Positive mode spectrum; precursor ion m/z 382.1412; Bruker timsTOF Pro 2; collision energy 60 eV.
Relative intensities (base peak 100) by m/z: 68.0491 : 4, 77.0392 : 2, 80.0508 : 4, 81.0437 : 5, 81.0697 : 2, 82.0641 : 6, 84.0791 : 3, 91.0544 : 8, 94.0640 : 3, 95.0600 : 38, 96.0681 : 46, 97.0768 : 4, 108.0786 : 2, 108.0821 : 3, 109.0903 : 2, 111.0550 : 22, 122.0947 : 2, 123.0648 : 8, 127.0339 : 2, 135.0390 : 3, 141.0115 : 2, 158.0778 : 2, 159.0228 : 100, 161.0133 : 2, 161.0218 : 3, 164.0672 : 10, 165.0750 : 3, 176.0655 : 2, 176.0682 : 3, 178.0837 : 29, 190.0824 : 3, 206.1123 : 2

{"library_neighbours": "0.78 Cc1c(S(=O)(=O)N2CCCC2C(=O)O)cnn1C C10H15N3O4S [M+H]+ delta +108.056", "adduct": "[M+H]+", "candidate_formulas": "C15H22F3N3O3S (+1.4 ppm), C13H24F5N3S2 (+1.9 ppm), C20H28ClNS2 (-3.3 ppm), C12H23N5O7S (+5.5 ppm); 111 CHNOPSFCl formulas within 10 ppm", "formula": "C15H22F3N3O3S", "fragments": "178.0837 C8H11F3N+; 164.0672 C7H9F3N+; 97.0768 C5H9N2+; 96.0681 C5H8N2+; 95.0600 C5H7N2+; 91.0544 C7H7+; 82.0641 C5H8N+; 81.0437 C4H5N2+", "diagnostic_ions": "84.0791 = tetrahydropyridinium (piperidine type)", "smiles": "c1(S(=O)(=O)N2CCC(C(F)(F)F)C3(CCOCC3)C2)cn(C)nc1C"}
